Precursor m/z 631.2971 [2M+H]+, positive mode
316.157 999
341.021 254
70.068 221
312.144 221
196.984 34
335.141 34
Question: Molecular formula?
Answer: C16H20F3NO2
Question: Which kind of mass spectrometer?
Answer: Bruker timsTOF Pro 2
Question: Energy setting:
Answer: 40 eV
Question: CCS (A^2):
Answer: 235.4
